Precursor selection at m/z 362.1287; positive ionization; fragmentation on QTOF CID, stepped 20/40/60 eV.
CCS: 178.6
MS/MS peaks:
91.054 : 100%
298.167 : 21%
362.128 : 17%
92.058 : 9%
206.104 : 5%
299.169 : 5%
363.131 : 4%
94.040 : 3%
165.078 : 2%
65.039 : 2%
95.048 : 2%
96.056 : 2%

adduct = [M+H]+
formula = C16H19N5O3S
smiles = Nc1nccnc1C(=O)N1CCN(S(=O)(=O)Cc2ccccc2)CC1
name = 3-(4-phenylmethanesulfonylpiperazine-1-carbonyl)pyrazin-2-amine
